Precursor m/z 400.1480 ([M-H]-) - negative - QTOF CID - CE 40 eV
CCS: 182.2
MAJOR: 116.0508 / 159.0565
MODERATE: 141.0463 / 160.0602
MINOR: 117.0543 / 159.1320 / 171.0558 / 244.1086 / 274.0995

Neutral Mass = 401.1551
Precursor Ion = C21H20F2N3O3-
Fragments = 159.0565 C9H7N2O-, 141.0463 C9H5N2-, 116.0508 C8H6N-
Formula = C21H21F2N3O3
Rdbe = 12
Groups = amide; benzene ring; indole
Smiles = c1[nH]c2ccccc2c1C(=O)NCCC(=O)N(C)Cc1ccc(OC(F)F)cc1
